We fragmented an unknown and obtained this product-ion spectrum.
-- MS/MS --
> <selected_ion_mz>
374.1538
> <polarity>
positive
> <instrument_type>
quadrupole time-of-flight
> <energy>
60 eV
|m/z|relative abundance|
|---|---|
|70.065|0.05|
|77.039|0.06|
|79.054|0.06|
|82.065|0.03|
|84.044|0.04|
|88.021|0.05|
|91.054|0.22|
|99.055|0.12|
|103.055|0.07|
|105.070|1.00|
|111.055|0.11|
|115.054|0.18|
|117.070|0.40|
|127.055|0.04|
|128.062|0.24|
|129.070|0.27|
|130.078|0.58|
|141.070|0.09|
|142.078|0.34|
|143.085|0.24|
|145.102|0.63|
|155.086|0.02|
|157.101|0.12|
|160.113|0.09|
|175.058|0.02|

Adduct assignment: [M+H]+. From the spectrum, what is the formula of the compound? C19H23N3O3S. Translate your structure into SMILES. Cc1cc(NC(=O)CSCC(=O)N2CCCC2c2ccccc2C)no1. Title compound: N-(5-methyl-1,2-oxazol-3-yl)-2-({2-[2-(2-methylphenyl)pyrrolidin-1-yl]-2-oxoethyl}sulfanyl)acetamide.
